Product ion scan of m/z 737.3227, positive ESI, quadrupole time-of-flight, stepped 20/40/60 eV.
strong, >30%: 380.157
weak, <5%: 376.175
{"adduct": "[2M+Na]+", "neutral_mass": "357.1664", "formula": "C17H22F3N3O2"}
